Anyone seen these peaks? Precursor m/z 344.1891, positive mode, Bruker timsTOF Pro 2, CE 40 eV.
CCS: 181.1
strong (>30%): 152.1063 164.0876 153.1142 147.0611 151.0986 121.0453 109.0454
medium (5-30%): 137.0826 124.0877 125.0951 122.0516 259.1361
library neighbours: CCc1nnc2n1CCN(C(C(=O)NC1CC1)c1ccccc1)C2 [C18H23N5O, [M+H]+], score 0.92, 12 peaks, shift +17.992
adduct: [M+H]+
formula: C18H22FN5O
fragments: 259.1361 C14H16FN4+; 164.0876 C10H11FN+; 147.0611 C10H8F+; 137.0826 C6H9N4+; 122.0516 C8H7F+; 121.0453 C8H6F+; 109.0454 C7H6F+
smiles: n1nc2n(c1CC)CCN(C(C(=O)NC1CC1)c1ccc(F)cc1)C2
